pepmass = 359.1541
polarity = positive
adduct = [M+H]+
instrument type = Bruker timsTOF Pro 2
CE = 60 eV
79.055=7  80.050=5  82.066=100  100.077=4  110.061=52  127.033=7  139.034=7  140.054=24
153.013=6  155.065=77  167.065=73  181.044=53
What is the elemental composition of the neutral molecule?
C18H22N4O2S
Molecular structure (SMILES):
O=C(CN1CCC(Oc2ccccn2)C1)Nc1nc2c(s1)CCCC2
